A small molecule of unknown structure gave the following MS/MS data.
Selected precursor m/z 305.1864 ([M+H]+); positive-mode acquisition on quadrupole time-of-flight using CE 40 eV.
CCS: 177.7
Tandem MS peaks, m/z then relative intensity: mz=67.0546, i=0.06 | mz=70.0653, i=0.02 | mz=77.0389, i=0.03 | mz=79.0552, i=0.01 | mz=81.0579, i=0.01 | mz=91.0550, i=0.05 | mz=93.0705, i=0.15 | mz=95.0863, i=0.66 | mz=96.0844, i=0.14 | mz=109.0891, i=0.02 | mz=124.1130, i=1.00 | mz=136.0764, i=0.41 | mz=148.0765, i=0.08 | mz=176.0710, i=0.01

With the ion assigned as [M+H]+, the free molecule has mass 305.1864 - 1.0073 = 304.1791.
Candidate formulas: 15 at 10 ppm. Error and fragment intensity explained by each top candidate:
C10H24N8OS -0.8 ppm, 91%
C17H24N2O3 +1.4 ppm, 94%
C11H25N6O2P +4.8 ppm, 92%
Formula C17H24N2O3 matches the most product ion signal (+1.4 ppm, 7 rings plus double bonds).
Annotated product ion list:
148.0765 C9H10NO+, loss of C8H15NO2
136.0764 C8H10NO+, loss of C9H15NO2
124.1130 C8H14N+, loss of C9H11NO3
95.0863 C7H11+, loss of C10H14N2O3
93.0705 C7H9+, loss of C10H16N2O3
91.0550 C7H7+, loss of C10H18N2O3
67.0546 C5H7+, loss of C12H18N2O3
Candidate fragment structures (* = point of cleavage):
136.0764 *N1CCOc2ccccc21
124.1130 *CNCC1(*)CCCCC1
95.0863 *CC1(*)CCCCC1
93.0705 *CC1(*)CCCCC1
Compound: O=C(CNCC1(O)CCCCC1)N1CCOc2ccccc21; Formula: C17H24N2O3
